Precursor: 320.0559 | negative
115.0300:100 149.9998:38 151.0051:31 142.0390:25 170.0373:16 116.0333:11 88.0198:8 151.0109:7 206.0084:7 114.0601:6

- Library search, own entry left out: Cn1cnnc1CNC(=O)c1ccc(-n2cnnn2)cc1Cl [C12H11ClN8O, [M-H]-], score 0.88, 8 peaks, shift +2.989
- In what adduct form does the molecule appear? [M-H]-
- Formula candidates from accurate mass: C13H12ClN5O3 (+1.0 ppm), C11H13F6NOS (+3.0 ppm), C13H17ClFNO3S (+9.4 ppm), C19H9F2NO2 (+9.5 ppm); 76 CHNOPSFCl formulas within 10 ppm
- Molecular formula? C13H12ClN5O3
- Predicted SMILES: O=C(O)C1CCN(C(=O)c2ccc(-n3cnnn3)cc2Cl)C1
- What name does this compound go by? 1-[2-chloro-4-(1H-1,2,3,4-tetrazol-1-yl)benzoyl]pyrrolidine-3-carboxylic acid
- MS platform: Bruker timsTOF Pro 2
- CE: 60 eV
- Collision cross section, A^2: 174.9
